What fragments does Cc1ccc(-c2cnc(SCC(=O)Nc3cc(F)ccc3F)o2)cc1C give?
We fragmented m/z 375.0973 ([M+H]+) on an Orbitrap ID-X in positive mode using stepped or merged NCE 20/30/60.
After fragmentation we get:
91.0539 | 13
116.0618 | 7
124.0225 | 2
129.0696 | 4
131.0853 | 100
133.0646 | 7
176.0528 | 8
186.0911 | 97
236.0949 | 2
246.0582 | 12
375.0976 | 19
